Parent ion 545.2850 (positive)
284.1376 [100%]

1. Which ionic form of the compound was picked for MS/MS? [2M+Na]+
2. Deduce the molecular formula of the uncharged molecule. C14H19N3O2
3. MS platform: Bruker timsTOF Pro 2
4. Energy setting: 20 eV
5. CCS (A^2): 238.2
